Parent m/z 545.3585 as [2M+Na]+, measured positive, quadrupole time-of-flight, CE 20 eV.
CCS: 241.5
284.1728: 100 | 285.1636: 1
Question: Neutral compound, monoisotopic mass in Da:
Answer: 261.1841
Question: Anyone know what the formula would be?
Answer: C15H23N3O
Question: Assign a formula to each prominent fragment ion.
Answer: 284.1728 C15H23N3NaO+
Question: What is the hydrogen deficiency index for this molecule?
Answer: 6
